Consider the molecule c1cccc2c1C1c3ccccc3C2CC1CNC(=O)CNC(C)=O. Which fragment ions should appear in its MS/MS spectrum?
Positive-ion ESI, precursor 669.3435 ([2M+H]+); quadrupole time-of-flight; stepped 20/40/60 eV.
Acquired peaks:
big peaks, 30-100%: 236.144 [C17H18N+] / 293.166 [C19H21N2O+] / 335.176 [C21H23N2O2+]. mid-size peaks, 5-30%: 178.078 [C14H10+] / 219.118 [C17H15+].
CCS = 261.2
